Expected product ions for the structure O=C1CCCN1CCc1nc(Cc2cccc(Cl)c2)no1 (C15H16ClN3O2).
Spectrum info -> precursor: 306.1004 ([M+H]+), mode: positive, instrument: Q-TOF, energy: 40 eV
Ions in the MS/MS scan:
LARGE [over 30%]: 125.0159 [C7H6Cl+] / 167.0377 [C8H8ClN2+] / 132.0688 [C8H8N2+] / 86.0605 [C4H8NO+]
MEDIUM [5 to 30%]: 98.0606 [C5H8NO+]
SMALL [up to 5%]: 131.0610 [C8H7N2+] / 221.0482 [C11H10ClN2O+] / 133.0528
Collision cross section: 166.5
